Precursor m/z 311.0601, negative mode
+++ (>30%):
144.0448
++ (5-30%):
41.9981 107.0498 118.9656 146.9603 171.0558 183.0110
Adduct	[M-H]-
Candidate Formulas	C10H12F4N4OS (+1.9 ppm), C17H13ClN2O2 (+2.6 ppm), C16H13N2O3P (+3.2 ppm), C8H17F4N2O2PS (-3.4 ppm), C15H9F5N2 (-3.9 ppm); 36 CHNOPSFCl formulas within 5 ppm
Formula	C17H13ClN2O2
Fragments	171.0558 C10H7N2O-; 107.0498 C7H7O-; 41.9981 CNO-
Smiles	c1coc(-c2cncc(CNC(=O)c3cccc(Cl)c3)c2)c1
Instrument	Orbitrap ID-X
Collision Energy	NCE 60%
